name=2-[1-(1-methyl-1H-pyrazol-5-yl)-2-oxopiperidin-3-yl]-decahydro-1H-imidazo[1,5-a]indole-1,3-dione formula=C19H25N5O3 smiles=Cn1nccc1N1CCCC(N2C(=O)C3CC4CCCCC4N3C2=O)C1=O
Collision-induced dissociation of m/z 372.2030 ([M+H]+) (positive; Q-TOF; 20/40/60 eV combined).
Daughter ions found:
# +++ (30-100%)
372.204 [C19H26N5O3+], 150.103 [C8H12N3+]
# ++ (5-30%)
124.113 [C8H14N+], 246.160 [C14H20N3O+], 219.150 [C13H19N2O+], 221.104 [C10H13N4O2+]
# + (0-5%)
274.155 [C15H20N3O2+], 108.056 [C5H6N3+]
CCS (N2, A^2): 192.6
